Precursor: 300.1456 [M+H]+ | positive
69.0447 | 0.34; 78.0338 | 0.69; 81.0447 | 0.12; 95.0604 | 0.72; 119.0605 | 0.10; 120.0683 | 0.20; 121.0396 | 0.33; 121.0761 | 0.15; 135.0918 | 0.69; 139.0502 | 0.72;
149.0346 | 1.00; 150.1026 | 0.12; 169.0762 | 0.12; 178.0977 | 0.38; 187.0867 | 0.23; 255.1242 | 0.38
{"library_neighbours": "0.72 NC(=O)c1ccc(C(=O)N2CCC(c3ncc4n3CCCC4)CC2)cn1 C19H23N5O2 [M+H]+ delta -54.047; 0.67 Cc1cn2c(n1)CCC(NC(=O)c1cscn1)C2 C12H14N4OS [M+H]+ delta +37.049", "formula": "C15H17N5O2", "fragments": "149.0346 C7H5N2O2+, 135.0918 C8H11N2+, 95.0604 C5H7N2+", "rdbe": "10", "smiles": "NC(=O)c1ccc(C(=O)N2CCCC(c3ncc[nH]3)C2)cn1", "instrument": "Orbitrap ID-X", "collision_energy": "NCE 60%"}
